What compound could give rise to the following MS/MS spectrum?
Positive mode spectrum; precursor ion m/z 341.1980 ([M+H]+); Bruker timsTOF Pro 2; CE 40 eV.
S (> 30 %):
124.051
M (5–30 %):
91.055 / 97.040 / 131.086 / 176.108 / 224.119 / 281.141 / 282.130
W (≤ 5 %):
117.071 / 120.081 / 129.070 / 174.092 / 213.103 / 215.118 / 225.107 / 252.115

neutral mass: 340.1899
fragments: 281.141 C16H17N4O+, 176.108 C11H14NO+, 124.051 C5H6N3O+
diagnostic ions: 91.055 = benzyl/tropylium
formula: C19H24N4O2
groups: lactam; benzene ring
smiles: CC(C)Oc1nccnc1NCC1CC(=O)N(C)C1c1ccccc1
